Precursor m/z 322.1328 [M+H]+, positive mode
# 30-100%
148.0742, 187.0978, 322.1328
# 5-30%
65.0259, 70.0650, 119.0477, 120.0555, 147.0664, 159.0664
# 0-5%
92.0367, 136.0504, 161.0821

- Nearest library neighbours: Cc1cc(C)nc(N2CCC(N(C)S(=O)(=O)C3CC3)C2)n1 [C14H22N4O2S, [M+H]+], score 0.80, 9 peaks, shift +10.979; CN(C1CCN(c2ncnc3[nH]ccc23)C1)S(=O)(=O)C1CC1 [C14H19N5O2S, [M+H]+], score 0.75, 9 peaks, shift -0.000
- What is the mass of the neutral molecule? 321.1259
- Which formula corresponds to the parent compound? C14H19N5O2S
- Which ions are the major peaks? 187.0978 C10H11N4+; 148.0742 C7H8N4+; 120.0555 C6H6N3+; 119.0477 C6H5N3+; 70.0650 C4H8N+
- Which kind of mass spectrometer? Orbitrap ID-X, MSn scans merged into one pseudo-MS2
- Energy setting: stepped or merged NCE 20/40/45/60
